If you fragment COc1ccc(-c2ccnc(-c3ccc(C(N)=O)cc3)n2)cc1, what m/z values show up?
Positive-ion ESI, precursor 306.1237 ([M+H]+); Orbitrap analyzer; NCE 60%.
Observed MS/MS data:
strong (>30%): 133.0646 220.0996 [C15H12N2+]
medium (5-30%): 118.0411 248.0944 [C16H12N2O+]
weak (<5%): 44.0130 [CH2NO+] 79.0540 [C6H7+] 103.0540 105.0696 122.0359 155.0601 [C10H7N2+] 165.0544 218.0838 [C15H10N2+] 219.0919 [C15H11N2+] 246.0789 [C16H10N2O+] 261.1023 [C17H13N2O+] 291.1004 [C17H13N3O2+] 306.1241 [C18H16N3O2+]
